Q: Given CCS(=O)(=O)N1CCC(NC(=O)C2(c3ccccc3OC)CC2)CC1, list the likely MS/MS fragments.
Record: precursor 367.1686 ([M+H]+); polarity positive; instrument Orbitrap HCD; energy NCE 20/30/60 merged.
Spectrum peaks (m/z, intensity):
367.1687 6 C18H27N2O4S+
175.0756 45 C11H11O2+
147.0804 100 C10H11O+
132.0570 6 C9H8O+
119.0854 9 C9H11+
117.0698 5 C9H9+
115.0542 4 C9H7+
107.0490 7 C7H7O+
91.0540 79 C7H7+
84.0806 2 C5H10N+
